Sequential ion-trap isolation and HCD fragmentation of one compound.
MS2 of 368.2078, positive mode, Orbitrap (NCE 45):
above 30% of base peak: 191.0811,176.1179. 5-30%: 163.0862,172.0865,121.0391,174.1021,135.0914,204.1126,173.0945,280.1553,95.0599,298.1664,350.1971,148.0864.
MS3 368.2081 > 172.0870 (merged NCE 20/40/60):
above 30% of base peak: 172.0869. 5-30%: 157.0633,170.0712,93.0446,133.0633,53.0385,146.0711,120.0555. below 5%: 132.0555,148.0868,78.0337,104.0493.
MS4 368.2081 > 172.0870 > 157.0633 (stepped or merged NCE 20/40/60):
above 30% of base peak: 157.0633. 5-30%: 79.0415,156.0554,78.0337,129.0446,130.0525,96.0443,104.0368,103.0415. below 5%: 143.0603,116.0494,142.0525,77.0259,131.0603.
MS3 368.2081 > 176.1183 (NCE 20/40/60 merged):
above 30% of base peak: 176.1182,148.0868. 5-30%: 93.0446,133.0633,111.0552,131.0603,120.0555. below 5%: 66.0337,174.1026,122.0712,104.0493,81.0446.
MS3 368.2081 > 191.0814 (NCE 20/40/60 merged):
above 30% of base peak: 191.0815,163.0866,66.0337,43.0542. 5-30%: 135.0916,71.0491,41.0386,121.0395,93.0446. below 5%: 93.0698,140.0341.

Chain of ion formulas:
C20H26N5O2+ -(C10H16N2O2)-> C10H10N3+ -(CH3)-> C9H7N3+
C20H26N5O2+ -(C10H12N2O2)-> C10H14N3+
C20H26N5O2+ -(C10H15N3)-> C10H11N2O2+
Precursor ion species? [M+H]+
What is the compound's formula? C20H25N5O2
Resolved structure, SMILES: CC(C)C(=O)Nc1cc(C(=O)Nc2cccnc2N2CCCCC2)ccn1
